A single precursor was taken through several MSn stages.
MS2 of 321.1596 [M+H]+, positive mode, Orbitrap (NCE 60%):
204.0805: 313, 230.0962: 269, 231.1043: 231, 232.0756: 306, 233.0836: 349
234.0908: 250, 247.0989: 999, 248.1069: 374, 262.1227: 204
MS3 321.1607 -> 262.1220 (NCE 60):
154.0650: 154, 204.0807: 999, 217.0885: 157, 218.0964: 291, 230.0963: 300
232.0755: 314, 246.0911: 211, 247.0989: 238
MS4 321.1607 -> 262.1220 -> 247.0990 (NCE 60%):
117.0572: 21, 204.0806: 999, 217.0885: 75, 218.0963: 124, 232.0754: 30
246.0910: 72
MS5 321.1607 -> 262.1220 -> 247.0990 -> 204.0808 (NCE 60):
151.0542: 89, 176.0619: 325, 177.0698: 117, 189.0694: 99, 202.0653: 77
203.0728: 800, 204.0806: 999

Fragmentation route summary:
C20H21N2O2+ -(C2H5NO)-> C18H16NO+ -(CH3)-> C17H13NO+ -(C2H3O)-> C15H10N+
Neutral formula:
C20H20N2O2
Tentative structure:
COc1cccc(-c2[nH]c3ccccc3c2C2CCC(=O)N2C)c1
